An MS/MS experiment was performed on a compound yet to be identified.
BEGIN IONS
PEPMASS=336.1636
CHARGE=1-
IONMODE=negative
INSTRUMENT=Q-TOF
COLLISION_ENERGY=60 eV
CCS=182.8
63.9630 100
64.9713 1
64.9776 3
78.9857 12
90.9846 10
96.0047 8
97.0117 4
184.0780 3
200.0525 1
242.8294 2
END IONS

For [M-H]- the neutral molecule weighs 336.1636 + 1.0073 = 337.1709.
Of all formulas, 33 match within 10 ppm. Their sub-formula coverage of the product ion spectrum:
C18H27NO3S -0.9 ppm, 97%
C12H28N5O2PS +2.2 ppm, 96%
C11H24FN7O2S +3.7 ppm, 97%
C15H28FNO4S -4.2 ppm, 96%
C14H26F2N3O2P -6.5 ppm, 27%
Fragment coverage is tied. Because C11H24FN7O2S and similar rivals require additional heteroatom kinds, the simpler C18H27NO3S is chosen (-0.9 ppm; RDBE 6).
Identify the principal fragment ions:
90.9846 C2H3O2S-, loss of C16H23NO
78.9857 CH3O2S-, loss of C17H23NO
63.9630 O2S-, loss of C18H26NO
The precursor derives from N-[2,2-dimethyl-1-(3-methylphenyl)propyl]-1,1-dioxo-1lambda6-thiane-4-carboxamide (C18H27NO3S), SMILES Cc1cccc(C(NC(=O)C2CCS(=O)(=O)CC2)C(C)(C)C)c1.
